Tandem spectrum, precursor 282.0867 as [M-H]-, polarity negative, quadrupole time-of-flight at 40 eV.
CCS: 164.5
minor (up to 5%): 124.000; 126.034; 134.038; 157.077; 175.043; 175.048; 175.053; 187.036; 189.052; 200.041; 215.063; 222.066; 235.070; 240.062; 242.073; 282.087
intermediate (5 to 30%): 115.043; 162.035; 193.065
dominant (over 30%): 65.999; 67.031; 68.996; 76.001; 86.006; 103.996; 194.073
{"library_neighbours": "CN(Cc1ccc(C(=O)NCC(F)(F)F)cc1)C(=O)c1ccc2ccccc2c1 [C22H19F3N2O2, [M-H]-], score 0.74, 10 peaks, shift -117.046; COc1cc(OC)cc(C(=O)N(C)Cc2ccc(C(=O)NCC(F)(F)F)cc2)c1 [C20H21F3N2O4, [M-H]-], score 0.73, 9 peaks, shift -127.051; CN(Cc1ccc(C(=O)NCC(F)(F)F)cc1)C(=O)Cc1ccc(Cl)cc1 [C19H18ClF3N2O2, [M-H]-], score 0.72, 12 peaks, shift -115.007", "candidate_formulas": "C15H16ClF2N (+0.2 ppm), C13H12F3N3O (+2.6 ppm), C8H19ClN5O2P (-8.9 ppm), C10H16F3N3OS (-9.3 ppm); 30 CHNOPSFCl formulas within 10 ppm", "formula": "C13H12F3N3O", "smiles": "O=C(NCC(F)(F)F)c1ccc(Cn2cccn2)cc1", "name": "4-[(1H-pyrazol-1-yl)methyl]-N-(2,2,2-trifluoroethyl)benzamide"}
